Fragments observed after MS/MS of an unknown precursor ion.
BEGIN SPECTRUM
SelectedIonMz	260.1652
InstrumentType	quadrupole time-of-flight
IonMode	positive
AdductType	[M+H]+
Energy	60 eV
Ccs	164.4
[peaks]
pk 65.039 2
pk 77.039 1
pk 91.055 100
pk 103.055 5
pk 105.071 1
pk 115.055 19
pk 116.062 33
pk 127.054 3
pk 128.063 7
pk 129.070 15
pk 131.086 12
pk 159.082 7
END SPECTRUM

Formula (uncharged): C16H21NO2
Any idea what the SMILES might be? O=C(c1ccc2c(c1)CCCC2)N1CCCC1CO
